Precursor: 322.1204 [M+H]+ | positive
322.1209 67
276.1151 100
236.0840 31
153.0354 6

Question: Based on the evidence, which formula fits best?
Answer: C15H16FN3O4
Question: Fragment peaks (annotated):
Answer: 276.1151 C14H15FN3O2+; 236.0840 C11H11FN3O2+; 153.0354 C8H6FO2+
Question: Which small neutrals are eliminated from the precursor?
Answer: CH2O2 (formic acid (or H2O + CO)) to 276.1151
Question: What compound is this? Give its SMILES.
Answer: CC(C)(C(=O)O)n1cc(NC(=O)c2ccc(F)c(OC)c2)cn1
Question: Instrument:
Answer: Bruker timsTOF Pro 2
Question: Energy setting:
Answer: 20 eV
Question: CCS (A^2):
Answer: 180.6
